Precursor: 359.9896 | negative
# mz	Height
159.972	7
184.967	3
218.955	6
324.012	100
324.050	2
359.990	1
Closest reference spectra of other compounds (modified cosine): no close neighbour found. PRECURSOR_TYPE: [M+Cl]-. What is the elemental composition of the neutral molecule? C14H13Cl2N3S. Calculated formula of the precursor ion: C14H13Cl3N3S-. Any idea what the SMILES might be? S=C(NCCc1ccccn1)Nc1ccc(Cl)c(Cl)c1. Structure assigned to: N-(3,4-dichlorophenyl)-N'-[2-(2-pyridinyl)ethyl]thiourea. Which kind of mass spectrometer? Orbitrap ID-X. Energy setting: 15% (normalized).
